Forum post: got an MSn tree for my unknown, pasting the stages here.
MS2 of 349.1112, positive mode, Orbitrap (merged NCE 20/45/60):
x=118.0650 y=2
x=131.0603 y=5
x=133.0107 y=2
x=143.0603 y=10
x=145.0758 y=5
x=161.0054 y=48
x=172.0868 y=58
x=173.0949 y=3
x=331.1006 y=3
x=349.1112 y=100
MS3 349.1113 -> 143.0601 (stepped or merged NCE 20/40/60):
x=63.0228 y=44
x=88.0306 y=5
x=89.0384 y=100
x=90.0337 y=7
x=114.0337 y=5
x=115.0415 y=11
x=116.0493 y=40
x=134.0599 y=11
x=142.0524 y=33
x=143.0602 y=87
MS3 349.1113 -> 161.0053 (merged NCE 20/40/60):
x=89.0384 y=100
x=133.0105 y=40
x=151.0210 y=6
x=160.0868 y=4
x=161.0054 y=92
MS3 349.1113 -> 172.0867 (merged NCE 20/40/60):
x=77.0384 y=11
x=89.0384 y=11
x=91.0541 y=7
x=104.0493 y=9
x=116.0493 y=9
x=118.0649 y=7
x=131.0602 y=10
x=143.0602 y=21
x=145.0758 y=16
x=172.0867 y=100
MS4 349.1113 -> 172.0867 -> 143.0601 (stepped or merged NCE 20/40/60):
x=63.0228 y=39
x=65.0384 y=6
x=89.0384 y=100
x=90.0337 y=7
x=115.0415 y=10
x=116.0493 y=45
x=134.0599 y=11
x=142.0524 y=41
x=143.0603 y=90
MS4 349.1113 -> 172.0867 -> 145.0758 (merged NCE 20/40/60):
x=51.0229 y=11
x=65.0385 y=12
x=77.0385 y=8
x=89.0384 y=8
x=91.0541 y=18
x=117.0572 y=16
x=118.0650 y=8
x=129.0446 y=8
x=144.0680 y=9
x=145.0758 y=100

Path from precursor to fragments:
C19H17N4OS+ -(C10H10N2OS)-> C9H7N2+
C19H17N4OS+ -(C10H12N4)-> C9H5OS+
C19H17N4OS+ -(C9H7NOS)-> C10H10N3+ -(CH3N)-> C9H7N2+
C19H17N4OS+ -(C9H7NOS)-> C10H10N3+ -(CHN)-> C9H9N2+
adduct: [M+H]+
formula: C19H16N4OS
smiles: Cn1cc(-c2ccc(CNC(=O)c3cc4ccccc4s3)cn2)cn1
